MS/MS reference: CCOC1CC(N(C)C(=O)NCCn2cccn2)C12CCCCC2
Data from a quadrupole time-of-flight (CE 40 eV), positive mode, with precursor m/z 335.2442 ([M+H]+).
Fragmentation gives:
{"mass_to_charge": [79.055, 93.070, 95.061, 95.086, 121.102, 138.067, 152.144],
 "int": [0.16, 0.24, 0.23, 0.07, 0.28, 1.00, 0.18]}
Collision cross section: 181.3
